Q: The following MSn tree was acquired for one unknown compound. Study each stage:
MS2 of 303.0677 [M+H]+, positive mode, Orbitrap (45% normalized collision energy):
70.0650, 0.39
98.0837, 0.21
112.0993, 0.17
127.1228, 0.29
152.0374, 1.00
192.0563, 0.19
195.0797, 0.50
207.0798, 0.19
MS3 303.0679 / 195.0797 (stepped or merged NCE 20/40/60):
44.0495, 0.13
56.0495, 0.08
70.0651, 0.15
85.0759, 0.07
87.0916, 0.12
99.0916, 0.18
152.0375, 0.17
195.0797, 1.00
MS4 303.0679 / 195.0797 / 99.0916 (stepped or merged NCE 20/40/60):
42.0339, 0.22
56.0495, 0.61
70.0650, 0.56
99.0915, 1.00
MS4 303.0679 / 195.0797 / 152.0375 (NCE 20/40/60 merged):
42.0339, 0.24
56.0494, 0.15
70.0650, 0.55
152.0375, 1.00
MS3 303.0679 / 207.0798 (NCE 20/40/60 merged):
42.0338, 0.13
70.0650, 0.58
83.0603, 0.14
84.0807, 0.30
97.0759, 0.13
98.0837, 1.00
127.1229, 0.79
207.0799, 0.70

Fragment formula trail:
C8H19N2O6S2+, minus C2H4O3S gives C6H15N2O3S+, minus CH4O3S gives C5H11N2+
C8H19N2O6S2+, minus C2H4O3S gives C6H15N2O3S+, minus C2H5N gives C4H10NO3S+
C8H19N2O6S2+, minus CH4O3S gives C7H15N2O3S+
formula: C8H18N2O6S2
class: Diazinanes / Piperazines
smiles: O=S(=O)(O)CCN1CCN(CCS(=O)(=O)O)CC1
name: PIPES
